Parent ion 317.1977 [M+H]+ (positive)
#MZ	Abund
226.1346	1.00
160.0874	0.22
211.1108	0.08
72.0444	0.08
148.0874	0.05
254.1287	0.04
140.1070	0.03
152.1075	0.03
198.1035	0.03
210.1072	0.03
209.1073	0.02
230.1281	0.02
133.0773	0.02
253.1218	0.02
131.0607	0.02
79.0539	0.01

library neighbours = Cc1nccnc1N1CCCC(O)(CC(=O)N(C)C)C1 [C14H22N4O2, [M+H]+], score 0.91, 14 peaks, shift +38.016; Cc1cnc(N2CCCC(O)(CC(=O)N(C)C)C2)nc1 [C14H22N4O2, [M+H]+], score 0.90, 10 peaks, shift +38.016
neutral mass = 316.1899
formula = C17H24N4O2
fragments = 226.1346 C14H16N3+, 160.0874 C9H10N3+, 72.0444 C3H6NO+
smiles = Cc1cc(C)c(C#N)c(N2CCCC(O)(CC(=O)N(C)C)C2)n1
instrument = Bruker timsTOF Pro 2
collision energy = 40 eV
ccs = 173.5
